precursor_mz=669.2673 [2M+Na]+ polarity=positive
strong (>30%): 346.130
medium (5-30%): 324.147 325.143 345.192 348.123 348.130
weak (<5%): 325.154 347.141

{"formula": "C16H22ClN3O2", "instrument": "Bruker timsTOF Pro 2", "collision_energy": "20 eV", "ccs": "253.9"}
